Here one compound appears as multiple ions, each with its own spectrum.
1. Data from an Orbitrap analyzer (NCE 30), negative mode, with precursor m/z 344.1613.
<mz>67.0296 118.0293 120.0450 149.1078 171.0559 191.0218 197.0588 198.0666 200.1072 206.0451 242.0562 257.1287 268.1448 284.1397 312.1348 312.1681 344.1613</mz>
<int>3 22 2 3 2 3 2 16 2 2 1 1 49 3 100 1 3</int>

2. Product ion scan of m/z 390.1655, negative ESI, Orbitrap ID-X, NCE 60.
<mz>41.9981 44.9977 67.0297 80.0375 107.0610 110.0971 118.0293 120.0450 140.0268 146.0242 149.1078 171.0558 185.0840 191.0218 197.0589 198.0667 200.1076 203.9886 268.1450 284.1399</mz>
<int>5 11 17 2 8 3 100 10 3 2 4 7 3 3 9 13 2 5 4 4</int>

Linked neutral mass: 345.1686 from 344.1613 as [M-H]-; 345.1673 from 390.1655 as [M+HCOO]-
Anyone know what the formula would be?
C18H23N3O4
Top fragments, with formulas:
from the [M+HCOO]- precursor, 198.0667 C11H8N3O-, 120.0450 C7H6NO-, 118.0293 C7H4NO-, 67.0297 C3H3N2-, 44.9977 CHO2-
Putative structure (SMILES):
CCC(CC)n1nccc1C(=O)NC(C(=O)OC)c1cccc(O)c1
